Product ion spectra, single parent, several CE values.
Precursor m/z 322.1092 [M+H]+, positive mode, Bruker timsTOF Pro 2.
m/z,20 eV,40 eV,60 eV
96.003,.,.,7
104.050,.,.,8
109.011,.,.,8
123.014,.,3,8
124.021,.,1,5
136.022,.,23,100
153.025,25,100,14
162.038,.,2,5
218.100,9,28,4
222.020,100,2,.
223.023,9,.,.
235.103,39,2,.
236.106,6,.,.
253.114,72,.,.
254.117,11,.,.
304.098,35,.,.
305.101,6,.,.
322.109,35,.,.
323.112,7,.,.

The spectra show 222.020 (C8H7F3NOS+) as the strongest signal at low energy, with 136.022 (C7H6NS+) taking its place at high energy.
1. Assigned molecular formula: C14H18F3NO2S
2. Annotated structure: CCC1(O)CCN(c2ccccc2S(=O)C(F)(F)F)CC1
